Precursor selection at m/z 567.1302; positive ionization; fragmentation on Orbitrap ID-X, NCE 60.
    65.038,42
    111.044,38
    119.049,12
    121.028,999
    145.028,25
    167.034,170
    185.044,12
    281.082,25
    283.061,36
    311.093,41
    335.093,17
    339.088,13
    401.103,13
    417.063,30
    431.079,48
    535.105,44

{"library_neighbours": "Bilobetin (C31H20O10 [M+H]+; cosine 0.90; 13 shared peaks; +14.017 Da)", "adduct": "[M+H]+", "neutral_mass": "566.1213", "candidate_formulas": "C32H26Cl2F2O3 (+0.4 ppm), C20H26N2O17 (-0.4 ppm), C16H25ClF6N4O9 (+2.6 ppm), C32H22O10 (+2.9 ppm), C27H26ClF3N2O4S (-4.4 ppm); 407 CHNOPSFCl formulas within 5 ppm", "formula": "C32H22O10", "neutral_losses": "CH4O (methanol) to 535.105", "class": "Phenylpropanoids and polyketides > Flavonoids > Biflavonoids and polyflavonoids", "np_class": "Shikimates and Phenylpropanoids / Flavonoids / Flavones", "groups": "phenol; methoxy; benzene ring", "smiles": "COc1cc(O)c2c(=O)cc(-c3ccc(OC)c(-c4c(O)cc(O)c5c(=O)cc(-c6ccc(O)cc6)oc45)c3)oc2c1", "name": "Ginkgetin", "reported_from": "Ginkgo biloba, Taxus cuspidata, Taxus wallichiana and 5 more"}
